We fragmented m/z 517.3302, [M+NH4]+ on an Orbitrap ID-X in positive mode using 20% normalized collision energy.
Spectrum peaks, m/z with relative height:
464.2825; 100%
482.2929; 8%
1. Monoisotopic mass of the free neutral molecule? 499.2968
2. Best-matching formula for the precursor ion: C26H49N2O6S+
3. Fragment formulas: 482.2929 C26H44NO5S+; 464.2825 C26H42NO4S+
4. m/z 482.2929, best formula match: C26H44NO5S+
5. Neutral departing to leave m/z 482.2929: H5NO
6. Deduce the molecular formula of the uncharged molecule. C26H45NO6S
7. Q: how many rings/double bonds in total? 5
8. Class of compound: Bile acids, alcohols and derivatives
9. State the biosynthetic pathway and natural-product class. Terpenoids / Steroids
10. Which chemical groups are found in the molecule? amide, alcohol, sulfonic acid, steroid-type tetracycle
11. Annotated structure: CC(CCC(=O)NCCS(=O)(=O)O)C1CCC2C3C(O)CC4CC(O)CCC4(C)C3CCC12C
12. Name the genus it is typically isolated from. Homo
